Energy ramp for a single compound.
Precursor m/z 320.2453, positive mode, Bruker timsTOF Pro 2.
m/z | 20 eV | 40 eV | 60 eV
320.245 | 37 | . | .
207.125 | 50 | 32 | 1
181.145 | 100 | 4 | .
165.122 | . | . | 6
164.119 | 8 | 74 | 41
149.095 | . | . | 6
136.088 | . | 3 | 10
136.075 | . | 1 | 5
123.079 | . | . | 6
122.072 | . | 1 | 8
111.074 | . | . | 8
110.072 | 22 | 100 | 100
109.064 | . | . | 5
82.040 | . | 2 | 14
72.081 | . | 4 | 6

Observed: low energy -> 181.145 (C9H17N4+) base peak; high energy -> 110.072 (C5H8N3+) base peak.
adduct: [M+H]+
fragments: 207.125 C10H15N4O+; 181.145 C9H17N4+; 164.119 C9H14N3+; 110.072 C5H8N3+; 82.040 C3H4N3+
formula: C17H29N5O
smiles: C(C)(C)C(NC(=O)NCC1(CC)CCC1)c1nnc2n1CCC2
